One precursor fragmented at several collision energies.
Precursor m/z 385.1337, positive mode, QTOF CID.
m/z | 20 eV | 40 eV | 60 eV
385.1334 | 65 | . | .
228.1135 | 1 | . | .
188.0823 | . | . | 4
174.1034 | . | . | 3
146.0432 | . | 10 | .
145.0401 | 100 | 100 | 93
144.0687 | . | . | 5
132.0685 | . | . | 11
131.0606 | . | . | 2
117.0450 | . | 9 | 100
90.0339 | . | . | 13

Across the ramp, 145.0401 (C8H5N2O+) is the base peak at the low end and 117.0450 (C7H5N2+) at the high end.
{"adduct": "[M+H]+", "fragments": "145.0401 C8H5N2O+, 117.0450 C7H5N2+, 90.0339 C6H4N+", "formula": "C19H20N4O3S", "smiles": "C1CN(C(=O)c2ccc3[nH]cnc3c2)CCC1NS(=O)(=O)c1ccccc1"}
